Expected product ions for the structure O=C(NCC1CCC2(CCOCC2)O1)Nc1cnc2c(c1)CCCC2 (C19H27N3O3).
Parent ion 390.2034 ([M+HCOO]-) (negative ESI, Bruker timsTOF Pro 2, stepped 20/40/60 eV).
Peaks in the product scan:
119.061	6	C7H7N2-
147.093	95	C9H11N2-
196.098	5	C10H14NO3-
344.198	100	C19H26N3O3-
390.203	2
CCS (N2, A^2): 205.1
